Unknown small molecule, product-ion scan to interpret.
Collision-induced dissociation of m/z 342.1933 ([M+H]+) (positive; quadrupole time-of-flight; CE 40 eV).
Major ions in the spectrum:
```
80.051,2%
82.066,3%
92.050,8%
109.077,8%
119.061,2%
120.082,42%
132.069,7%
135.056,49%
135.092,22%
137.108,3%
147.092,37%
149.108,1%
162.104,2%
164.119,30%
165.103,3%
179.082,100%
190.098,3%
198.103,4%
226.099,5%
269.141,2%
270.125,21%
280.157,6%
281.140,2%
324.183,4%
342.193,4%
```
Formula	C18H23N5O2
Smiles	CCc1ncc2c(n1)CCN(C(=O)c1n[nH]c3c1CC(C)OC3C)C2
